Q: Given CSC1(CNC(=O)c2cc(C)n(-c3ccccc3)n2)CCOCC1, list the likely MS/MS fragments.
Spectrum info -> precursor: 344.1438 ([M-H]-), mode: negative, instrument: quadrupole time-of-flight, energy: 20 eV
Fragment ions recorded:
Product m/z: 116.051,157.077,296.142,344.145
Relative: 100,89,35,51
